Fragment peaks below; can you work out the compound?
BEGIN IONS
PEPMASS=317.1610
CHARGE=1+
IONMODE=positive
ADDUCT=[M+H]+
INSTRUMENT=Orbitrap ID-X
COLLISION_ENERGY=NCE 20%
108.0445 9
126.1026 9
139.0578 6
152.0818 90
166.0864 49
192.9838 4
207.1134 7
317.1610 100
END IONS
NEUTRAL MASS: 316.1535
PRECURSOR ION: C16H21N4O3+
FRAGMENTS: 166.0864 C9H12NO2+, 152.0818 C7H10N3O+, 126.1026 C6H12N3+
FORMULA: C16H20N4O3
RDBE: 9
GROUPS: urea; benzene ring; pyrazole
SMILES: C1(C)(C)Oc2ccc(NC(=O)Nc3cn(C)nc3CC)cc2O1
NAME: 1-(2,2-dimethyl-1,3-dioxaindan-5-yl)-3-(3-ethyl-1-methyl-1H-pyrazol-4-yl)urea
